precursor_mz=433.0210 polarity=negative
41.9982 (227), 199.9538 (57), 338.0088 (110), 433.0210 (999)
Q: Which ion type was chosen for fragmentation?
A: [M-H]-
Q: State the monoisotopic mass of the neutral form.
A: 434.0297
Q: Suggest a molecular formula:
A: C17H12Cl2N6O4
Q: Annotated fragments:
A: 41.9982 CNO-
Q: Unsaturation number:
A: 14
Q: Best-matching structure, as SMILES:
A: CC(C)c1cc(Oc2c(Cl)cc(-n3nc(C#N)c(=O)[nH]c3=O)cc2Cl)n[nH]c1=O
Q: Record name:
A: Resmetirom
Q: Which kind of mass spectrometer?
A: Orbitrap ID-X
Q: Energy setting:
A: merged NCE 20/45/60
